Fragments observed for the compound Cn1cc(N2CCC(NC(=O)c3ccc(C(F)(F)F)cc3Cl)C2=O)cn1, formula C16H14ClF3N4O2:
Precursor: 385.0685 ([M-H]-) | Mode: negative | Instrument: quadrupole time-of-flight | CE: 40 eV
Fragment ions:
Big peaks [over 30%]: [178.989	205.074]
Mid-size peaks [5 to 30%]: [92.026	122.037	134.040	135.057	149.047	149.084	177.079	205.089	226.049]
Small peaks [up to 5%]: [120.023]
CCS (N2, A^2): 189.7
